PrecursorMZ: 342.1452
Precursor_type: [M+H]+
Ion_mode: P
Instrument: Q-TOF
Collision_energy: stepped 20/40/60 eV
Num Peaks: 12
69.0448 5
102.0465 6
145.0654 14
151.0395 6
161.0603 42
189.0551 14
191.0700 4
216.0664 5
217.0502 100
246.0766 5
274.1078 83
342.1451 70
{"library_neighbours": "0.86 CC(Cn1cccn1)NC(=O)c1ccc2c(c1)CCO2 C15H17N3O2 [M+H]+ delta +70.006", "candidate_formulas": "C18H19N3O4 (+1.1 ppm), C15H26ClF2NOS (-3.7 ppm), C7H20F4N7O2P (+7.9 ppm); 56 CHNOPSFCl formulas within 10 ppm", "formula": "C18H19N3O4", "fragments": "274.1078 C15H16NO4+, 217.0502 C12H9O4+, 161.0603 C10H9O2+", "rdbe": "11", "smiles": "COc1ccc2c(CC(=O)NCCCn3ccnc3)cc(=O)oc2c1"}
